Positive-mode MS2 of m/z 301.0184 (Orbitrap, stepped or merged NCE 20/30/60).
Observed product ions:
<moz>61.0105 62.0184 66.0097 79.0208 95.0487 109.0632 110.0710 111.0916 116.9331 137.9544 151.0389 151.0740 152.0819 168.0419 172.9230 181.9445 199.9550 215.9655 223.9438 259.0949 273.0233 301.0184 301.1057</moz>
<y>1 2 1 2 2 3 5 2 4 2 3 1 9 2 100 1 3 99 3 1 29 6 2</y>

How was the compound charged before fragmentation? [M+H]+. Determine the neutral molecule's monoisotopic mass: 300.0110. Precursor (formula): C11H14BrN2O3+. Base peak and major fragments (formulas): 273.0233 C10H14BrN2O2+; 215.9655 C7H7BrNO2+; 172.9230 C5H2BrO2+; 116.9331 C3H2Br+. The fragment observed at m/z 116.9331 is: C3H2Br+. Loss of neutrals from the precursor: CO (carbon monoxide) to 273.0233. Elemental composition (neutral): C11H13BrN2O3. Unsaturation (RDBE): 6. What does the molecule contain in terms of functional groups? amide, lactam, piperazine, furan, aryl bromide. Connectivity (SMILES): CCC1C(=O)NCCN1C(=O)c1ccc(Br)o1.
